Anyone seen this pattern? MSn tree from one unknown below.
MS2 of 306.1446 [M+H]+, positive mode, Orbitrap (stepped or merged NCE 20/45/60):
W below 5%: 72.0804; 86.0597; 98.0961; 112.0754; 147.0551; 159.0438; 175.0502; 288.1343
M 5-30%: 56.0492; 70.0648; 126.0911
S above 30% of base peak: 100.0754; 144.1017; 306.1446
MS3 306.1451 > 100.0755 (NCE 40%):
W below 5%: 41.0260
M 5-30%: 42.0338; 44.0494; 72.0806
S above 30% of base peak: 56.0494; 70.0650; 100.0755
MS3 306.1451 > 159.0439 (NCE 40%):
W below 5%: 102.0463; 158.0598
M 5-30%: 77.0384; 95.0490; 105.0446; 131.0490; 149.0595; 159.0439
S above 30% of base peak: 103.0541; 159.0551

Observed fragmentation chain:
C15H20N3O4+ -(C10H10N2O3)-> C5H10NO+
C15H20N3O4+ -(C5H13N3O2)-> C10H7O2+
- What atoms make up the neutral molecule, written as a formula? C15H19N3O4
- Which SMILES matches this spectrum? OC(COc1ccc(-c2nnco2)cc1)CN1CCOCC1
